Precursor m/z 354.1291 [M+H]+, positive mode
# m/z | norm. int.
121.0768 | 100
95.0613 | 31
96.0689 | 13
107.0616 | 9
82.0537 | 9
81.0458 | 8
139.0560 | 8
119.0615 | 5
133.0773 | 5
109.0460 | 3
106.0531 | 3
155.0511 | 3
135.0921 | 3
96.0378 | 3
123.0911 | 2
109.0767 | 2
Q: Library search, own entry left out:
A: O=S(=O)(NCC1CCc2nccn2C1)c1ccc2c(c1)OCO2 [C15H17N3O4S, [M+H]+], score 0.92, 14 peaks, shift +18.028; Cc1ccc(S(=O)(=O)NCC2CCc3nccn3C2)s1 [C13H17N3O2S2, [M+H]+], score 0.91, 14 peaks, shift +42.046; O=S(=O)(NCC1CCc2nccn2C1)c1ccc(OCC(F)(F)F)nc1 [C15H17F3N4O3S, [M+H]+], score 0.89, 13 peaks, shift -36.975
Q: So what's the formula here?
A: C16H20FN3O3S
Q: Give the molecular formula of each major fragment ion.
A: 139.0560 C8H8FO+, 109.0460 C7H6F+, 96.0689 C5H8N2+, 82.0537 C4H6N2+
Q: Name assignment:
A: 3-fluoro-N-({5H,6H,7H,8H-imidazo[1,2-a]pyridin-6-yl}methyl)-4-methoxy-2-methylbenzene-1-sulfonamide
Q: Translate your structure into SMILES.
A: COc1ccc(S(=O)(=O)NCC2CCc3nccn3C2)c(C)c1F
Q: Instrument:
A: Bruker timsTOF Pro 2
Q: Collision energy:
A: 60 eV
Q: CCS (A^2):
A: 180.8
